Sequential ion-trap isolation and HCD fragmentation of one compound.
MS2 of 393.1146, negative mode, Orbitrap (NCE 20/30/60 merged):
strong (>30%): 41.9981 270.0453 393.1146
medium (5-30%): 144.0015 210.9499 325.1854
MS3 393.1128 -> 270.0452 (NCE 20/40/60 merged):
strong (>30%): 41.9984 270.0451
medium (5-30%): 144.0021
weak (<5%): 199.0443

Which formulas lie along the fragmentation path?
C18H19ClFN4O3- -(C7H9NO)-> C11H10ClFN3O2-
Adduct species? [M-H]-. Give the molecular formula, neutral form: C18H20ClFN4O3. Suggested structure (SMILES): O=C(NC1CC(=O)N(C2CC2)C1)NC1CCN(c2ccc(F)c(Cl)c2)C1=O.
